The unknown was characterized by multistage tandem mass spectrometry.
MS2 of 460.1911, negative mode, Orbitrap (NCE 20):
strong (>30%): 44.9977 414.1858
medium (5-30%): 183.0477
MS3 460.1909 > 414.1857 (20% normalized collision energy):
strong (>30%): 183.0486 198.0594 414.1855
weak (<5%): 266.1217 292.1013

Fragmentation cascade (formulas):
C23H30N3O5S- -(CH2O2)-> C22H28N3O3S-
{"adduct": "[M+HCOO]-", "formula": "C22H29N3O3S", "smiles": "Cc1cc(C)c(S(=O)(=O)N2CCC(C(=O)NCc3ccc(C)nc3)CC2)c(C)c1"}
